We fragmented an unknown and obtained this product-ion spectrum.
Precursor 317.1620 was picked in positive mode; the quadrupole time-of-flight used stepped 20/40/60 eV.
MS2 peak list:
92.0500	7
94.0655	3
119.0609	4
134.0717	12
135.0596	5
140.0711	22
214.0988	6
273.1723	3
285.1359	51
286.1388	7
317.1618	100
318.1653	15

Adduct [M+H]+ -> M = 317.1620 - 1.0073 = 316.1547 Da
For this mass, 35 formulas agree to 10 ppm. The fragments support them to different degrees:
C8H22ClFN8O2 +2.8 ppm, 45%
C16H20N4O3 +3.7 ppm, 80%
C16H28O2S2 +5.2 ppm, 40%
C10H21N8O2P +7.0 ppm, 40%
Formula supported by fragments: C16H20N4O3, +3.7 ppm, RDBE 9.
Consistent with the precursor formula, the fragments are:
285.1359 C15H17N4O2+, loss of methanol (CH4O)
273.1723 C15H21N4O+, loss of carbon dioxide (CO2)
214.0988 C12H12N3O+, loss of C4H9NO2
140.0711 C7H10NO2+, loss of C9H11N3O
134.0717 C7H8N3+, loss of C9H13NO3
119.0609 C7H7N2+, loss of C9H14N2O3
94.0655 C6H8N+, loss of C10H13N3O3
92.0500 C6H6N+, loss of C10H15N3O3
Identified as COC(=O)N1CCC(Cc2nc(-c3cccc(C)n3)no2)CC1 (molecular formula C16H20N4O3).
